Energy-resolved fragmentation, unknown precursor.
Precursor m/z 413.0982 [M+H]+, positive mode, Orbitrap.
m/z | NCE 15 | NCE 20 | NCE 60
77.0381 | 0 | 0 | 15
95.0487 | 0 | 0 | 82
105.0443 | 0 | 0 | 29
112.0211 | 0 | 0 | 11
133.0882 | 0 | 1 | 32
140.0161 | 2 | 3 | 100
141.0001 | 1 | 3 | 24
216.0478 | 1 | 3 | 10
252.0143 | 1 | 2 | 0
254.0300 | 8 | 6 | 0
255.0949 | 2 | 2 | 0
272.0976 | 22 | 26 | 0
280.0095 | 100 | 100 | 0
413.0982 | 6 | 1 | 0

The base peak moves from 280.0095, C12H10NO3S2+, at the lowest energy to 140.0161, C6H6NOS+, at the highest.
{"fragments": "280.0095 C12H10NO3S2+, 272.0976 C15H16N2OS+, 216.0478 C12H10NOS+, 141.0001 C6H5O2S+, 140.0161 C6H6NOS+, 133.0882 C9H11N+, 112.0211 C5H6NS+, 77.0381 C6H5+", "formula": "C21H20N2O3S2", "smiles": "c1(C(=O)Nc2ccc3c(c2)CCC3)sccc1N(C)S(=O)(=O)c1ccccc1"}
